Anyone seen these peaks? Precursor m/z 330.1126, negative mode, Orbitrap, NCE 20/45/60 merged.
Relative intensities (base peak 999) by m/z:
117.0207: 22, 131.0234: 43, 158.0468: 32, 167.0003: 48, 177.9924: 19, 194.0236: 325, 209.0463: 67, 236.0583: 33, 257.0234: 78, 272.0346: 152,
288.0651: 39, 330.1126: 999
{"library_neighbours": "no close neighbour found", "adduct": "[M-H]-", "candidate_formulas": "C16H18ClN5O (-0.3 ppm), C16H26ClNS2 (+1.1 ppm), C11H15F2N7O3 (-1.7 ppm), C11H18ClF4N5 (+3.6 ppm), C13H19ClFN5O2 (-3.8 ppm); 30 CHNOPSFCl formulas within 5 ppm", "formula": "C16H18ClN5O", "smiles": "COc1ccc(CNc2nc(Cl)nc3c2ncn3C(C)C)cc1"}
